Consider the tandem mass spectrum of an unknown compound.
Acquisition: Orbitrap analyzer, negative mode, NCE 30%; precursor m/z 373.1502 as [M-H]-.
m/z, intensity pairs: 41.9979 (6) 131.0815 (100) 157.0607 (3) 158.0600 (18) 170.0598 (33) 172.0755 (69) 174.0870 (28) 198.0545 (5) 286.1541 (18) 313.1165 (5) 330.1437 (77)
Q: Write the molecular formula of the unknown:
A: C18H22N4O5
Q: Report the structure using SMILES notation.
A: C(CNC(N)=O)CC(NC(=O)Cn1cc(C(C)=O)c2ccccc21)C(=O)O
